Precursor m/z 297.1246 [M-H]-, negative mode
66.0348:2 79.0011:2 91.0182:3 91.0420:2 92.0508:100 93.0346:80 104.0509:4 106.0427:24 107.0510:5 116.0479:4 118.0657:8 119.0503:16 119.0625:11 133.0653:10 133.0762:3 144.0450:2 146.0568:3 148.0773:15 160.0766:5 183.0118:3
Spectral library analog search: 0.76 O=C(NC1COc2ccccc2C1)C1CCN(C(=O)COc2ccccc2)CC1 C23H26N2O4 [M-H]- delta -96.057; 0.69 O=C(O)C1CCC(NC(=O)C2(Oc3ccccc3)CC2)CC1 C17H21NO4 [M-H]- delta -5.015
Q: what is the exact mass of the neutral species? 298.1317
Formula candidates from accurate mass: C17H18N2O3 (+0.4 ppm), C10H24ClN4O2P (-2.2 ppm), C14H22ClF3O (+2.5 ppm), C10H15FN8O2 (+5.6 ppm); 33 CHNOPSFCl formulas within 10 ppm
What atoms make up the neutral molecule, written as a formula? C17H18N2O3
Product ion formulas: 106.0427 C7H6O-; 93.0346 C6H5O-; 92.0508 C6H6N-
Anyone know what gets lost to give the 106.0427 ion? C10H11N2O2
Which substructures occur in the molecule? carboxylic acid, tertiary amine, benzene ring, pyridine
What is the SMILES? O=C(O)c1cccc2c1OCCN(CCc1cccnc1)C2
Assigned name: 4-[2-(pyridin-3-yl)ethyl]-2,3,4,5-tetrahydro-1,4-benzoxazepine-9-carboxylic acid
Instrument: Bruker timsTOF Pro 2
CE: 40 eV
Collision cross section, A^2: 178.4
